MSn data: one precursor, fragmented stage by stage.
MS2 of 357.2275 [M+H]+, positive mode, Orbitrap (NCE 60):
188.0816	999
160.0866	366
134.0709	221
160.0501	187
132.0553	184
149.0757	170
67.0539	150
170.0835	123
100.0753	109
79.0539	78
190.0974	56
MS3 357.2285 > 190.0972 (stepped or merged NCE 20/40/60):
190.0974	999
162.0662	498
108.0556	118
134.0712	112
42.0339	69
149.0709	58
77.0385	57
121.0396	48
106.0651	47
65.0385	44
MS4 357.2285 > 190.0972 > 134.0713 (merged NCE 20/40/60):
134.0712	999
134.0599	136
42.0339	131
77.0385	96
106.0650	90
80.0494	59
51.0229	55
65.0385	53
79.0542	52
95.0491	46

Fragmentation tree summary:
C20H29N4O2+ -(C10H17NO)-> C10H12N3O+ -(C3H4O)-> C7H8N3+
- Formula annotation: C20H28N4O2
- Structure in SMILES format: c1(C(=O)NC2CCC3(CCOCC3)CC2)cc2cnn(CC)c2nc1C
